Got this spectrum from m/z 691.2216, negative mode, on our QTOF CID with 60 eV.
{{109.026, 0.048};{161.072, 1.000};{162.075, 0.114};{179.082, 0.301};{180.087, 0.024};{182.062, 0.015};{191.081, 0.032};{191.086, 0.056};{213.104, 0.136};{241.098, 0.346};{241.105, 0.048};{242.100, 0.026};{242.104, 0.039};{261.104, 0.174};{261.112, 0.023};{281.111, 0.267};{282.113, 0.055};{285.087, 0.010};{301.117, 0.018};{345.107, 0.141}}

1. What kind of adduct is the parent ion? [2M-H]-
2. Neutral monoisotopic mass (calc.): 346.1140
3. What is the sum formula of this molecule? C15H17F3N2O4
4. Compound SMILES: CC(C)c1cc(C(=O)N2CC(C(=O)O)C(C(F)(F)F)C2)cc(O)n1
